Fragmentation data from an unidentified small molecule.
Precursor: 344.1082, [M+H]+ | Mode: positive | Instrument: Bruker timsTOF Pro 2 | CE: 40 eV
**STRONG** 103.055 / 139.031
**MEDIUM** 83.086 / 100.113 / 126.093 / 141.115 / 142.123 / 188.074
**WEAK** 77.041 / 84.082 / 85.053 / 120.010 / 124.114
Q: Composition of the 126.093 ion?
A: C7H12NO+
Q: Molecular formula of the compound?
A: C16H22ClNO3S
Q: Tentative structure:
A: CC(c1ccc(Cl)cc1)S(=O)(=O)CC(=O)N1CCCC1(C)C
Q: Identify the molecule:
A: 2-[1-(4-chlorophenyl)ethanesulfonyl]-1-(2,2-dimethylpyrrolidin-1-yl)ethan-1-one
